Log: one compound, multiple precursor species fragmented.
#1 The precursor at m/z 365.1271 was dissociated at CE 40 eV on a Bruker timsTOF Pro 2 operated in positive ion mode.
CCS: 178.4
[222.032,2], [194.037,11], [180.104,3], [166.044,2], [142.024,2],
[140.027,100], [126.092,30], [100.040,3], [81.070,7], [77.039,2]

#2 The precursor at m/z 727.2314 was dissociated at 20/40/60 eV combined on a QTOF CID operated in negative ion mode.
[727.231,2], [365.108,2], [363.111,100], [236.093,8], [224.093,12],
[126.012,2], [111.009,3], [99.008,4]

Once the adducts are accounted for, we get 364.1198 from 365.1271 as [M+H]+; 364.1193 from 727.2314 as [2M-H]-.
{"formula": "C18H21ClN2O4", "fragments": "from the [2M-H]- precursor, 363.111 C18H20ClN2O4-; 236.093 C12H14NO4-; 224.093 C11H14NO4-", "smiles": "O=C(O)C1CCC(NC(=O)C2CC(=O)N(c3ccccc3Cl)C2)CC1", "name": "4-[1-(2-chlorophenyl)-5-oxopyrrolidine-3-amido]cyclohexane-1-carboxylic acid"}
